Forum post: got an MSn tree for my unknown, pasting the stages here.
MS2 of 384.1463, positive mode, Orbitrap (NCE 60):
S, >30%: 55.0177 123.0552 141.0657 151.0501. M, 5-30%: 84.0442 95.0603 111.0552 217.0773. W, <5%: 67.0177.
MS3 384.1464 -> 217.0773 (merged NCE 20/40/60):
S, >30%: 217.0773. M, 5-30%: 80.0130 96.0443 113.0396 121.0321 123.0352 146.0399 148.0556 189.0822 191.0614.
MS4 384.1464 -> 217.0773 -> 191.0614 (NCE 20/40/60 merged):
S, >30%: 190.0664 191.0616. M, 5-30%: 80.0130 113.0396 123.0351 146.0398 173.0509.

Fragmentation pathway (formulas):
C19H19FN5O3+ -(C7H9N3O2)-> C12H10FN2O+ -(C2H2)-> C10H8FN2O+
- Precursor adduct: [M+H]+
- Predicted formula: C19H18FN5O3
- Structural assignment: Cc1cc(=O)n(CC(=O)NCCn2nc(-c3ccc(F)cc3)ccc2=O)cn1
